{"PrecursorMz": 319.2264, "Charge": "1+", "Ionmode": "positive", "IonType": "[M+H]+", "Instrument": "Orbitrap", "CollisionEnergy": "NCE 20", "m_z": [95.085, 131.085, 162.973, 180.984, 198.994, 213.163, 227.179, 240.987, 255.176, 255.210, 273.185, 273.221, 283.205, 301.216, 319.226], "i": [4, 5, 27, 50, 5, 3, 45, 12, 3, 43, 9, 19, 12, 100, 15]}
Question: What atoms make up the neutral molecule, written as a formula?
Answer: C20H30O3
Question: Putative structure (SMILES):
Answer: CC1(O)CC23CCC4C5(C)CCCC4(COC5=O)C2CCC1C3
Question: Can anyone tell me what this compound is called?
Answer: Tripterifordin
